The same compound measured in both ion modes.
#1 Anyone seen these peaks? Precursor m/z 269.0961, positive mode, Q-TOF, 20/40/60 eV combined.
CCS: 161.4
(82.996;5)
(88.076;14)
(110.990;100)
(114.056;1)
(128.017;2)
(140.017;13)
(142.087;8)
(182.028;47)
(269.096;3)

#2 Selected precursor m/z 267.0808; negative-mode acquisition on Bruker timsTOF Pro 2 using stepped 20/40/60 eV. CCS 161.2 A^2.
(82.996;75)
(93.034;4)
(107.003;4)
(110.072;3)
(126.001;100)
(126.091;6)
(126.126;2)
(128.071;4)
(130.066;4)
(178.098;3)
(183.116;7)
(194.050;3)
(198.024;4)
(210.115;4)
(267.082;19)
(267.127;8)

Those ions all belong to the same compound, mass 268.0888 from 269.0961 as [M+H]+; 268.0881 from 267.0808 as [M-H]-.
{"formula": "C12H16N2O3S", "fragments": "from the [M+H]+ precursor, 182.028 C8H8NO2S+; 142.087 C7H12NO2+; 140.017 C6H6NOS+; 110.990 C5H3OS+; 88.076 C4H10NO+", "smiles": "O=C(NCCC(=O)N1CCOCC1)c1cccs1"}
